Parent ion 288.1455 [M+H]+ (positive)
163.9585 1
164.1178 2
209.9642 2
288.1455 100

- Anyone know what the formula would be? C14H17N5O2
- Putative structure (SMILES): Cn1c(C(=O)N2CCN(c3ccncc3)CC2)c[nH]c1=O
- Instrument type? Orbitrap ID-X
- Energy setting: NCE 20
